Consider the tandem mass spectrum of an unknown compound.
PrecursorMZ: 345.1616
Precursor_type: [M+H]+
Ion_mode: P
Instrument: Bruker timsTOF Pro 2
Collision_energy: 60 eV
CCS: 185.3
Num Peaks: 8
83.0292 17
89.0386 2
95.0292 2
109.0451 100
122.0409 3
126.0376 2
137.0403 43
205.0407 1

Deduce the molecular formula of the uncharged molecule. C19H21FN2O3. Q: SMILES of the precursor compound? Cc1ccc(C(=O)NC2CCN(C(=O)c3ccc(F)c(C)c3)CC2)o1. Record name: N-[1-(4-fluoro-3-methylbenzoyl)piperidin-4-yl]-5-methylfuran-2-carboxamide.
